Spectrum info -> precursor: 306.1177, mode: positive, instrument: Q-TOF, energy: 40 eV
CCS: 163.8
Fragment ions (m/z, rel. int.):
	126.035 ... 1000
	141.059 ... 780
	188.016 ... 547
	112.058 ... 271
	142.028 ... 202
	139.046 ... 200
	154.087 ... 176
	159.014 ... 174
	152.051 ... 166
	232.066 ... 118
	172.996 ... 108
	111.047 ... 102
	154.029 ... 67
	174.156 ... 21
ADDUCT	[M+H]+
NEUTRAL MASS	305.1097
PRECURSOR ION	C13H21FNO4S+
FRAGMENTS	172.996 C6H4FNO2S+, 126.035 C6H5FNO+
FORMULA	C13H20FNO4S
RDBE	4
GROUPS	methoxy; aniline nitrogen; sulfonamide; benzene ring; aryl fluoride
SMILES	c1c(F)ccc(NS(=O)(=O)CC(OC)C(C)C)c1OC
